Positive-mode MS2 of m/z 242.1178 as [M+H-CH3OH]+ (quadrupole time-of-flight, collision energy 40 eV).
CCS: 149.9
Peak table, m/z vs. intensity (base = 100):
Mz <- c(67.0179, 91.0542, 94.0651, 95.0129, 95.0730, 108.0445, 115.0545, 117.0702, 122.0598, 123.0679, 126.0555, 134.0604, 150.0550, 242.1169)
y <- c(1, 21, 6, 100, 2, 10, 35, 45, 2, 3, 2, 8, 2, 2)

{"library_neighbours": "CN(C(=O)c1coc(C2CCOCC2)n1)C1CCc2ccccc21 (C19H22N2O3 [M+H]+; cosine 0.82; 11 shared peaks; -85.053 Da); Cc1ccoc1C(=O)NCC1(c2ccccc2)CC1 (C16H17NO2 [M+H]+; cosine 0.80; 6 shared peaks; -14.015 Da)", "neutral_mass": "273.1365", "candidate_formulas": "C16H19NO3 (+0.9 ppm), C10H20N5O2P (+4.7 ppm), C10H21F2NO5 (-7.5 ppm); 14 CHNOPSFCl formulas within 10 ppm", "formula": "C16H19NO3", "fragments": "117.0702 C9H9+; 115.0545 C9H7+; 95.0129 C5H3O2+", "smiles": "COCC(Cc1ccccc1)N(C)C(=O)c1ccoc1"}
